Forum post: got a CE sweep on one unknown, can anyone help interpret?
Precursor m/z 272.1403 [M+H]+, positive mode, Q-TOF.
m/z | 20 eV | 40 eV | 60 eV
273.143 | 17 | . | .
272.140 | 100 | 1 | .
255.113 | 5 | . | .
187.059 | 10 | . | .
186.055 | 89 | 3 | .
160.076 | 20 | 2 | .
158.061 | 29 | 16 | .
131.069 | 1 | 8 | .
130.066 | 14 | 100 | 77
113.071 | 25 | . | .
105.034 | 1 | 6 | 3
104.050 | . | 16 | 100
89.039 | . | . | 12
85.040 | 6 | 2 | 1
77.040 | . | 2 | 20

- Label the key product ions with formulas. 186.055 C11H8NO2+; 160.076 C10H10NO+; 158.061 C10H8NO+; 130.066 C9H8N+; 113.071 C5H9N2O+; 77.040 C6H5+
- Give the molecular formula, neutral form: C15H17N3O2
- Translate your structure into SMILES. Cc1nc(-c2ccccc2)oc1C(=O)N1CCC(N)C1
- Annotated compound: 1-(4-methyl-2-phenyl-1,3-oxazole-5-carbonyl)pyrrolidin-3-amine
